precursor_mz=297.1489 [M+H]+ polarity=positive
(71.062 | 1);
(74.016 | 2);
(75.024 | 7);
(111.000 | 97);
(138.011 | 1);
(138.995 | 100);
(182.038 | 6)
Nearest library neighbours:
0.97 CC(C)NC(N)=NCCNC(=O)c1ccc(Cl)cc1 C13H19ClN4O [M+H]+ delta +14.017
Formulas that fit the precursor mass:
C9H18F2N6O3 (+2.6 ppm), C14H21ClN4O (+4.2 ppm), C14H26F2S2 (-9.4 ppm); 29 CHNOPSFCl formulas within 10 ppm
Formula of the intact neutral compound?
C14H21ClN4O
Q: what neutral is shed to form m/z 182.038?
C5H13N3
What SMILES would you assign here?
CCNC(=NCCNC(=O)c1ccc(Cl)cc1)NCC
Which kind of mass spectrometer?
Bruker timsTOF Pro 2
Energy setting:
60 eV
Collision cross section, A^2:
175.7
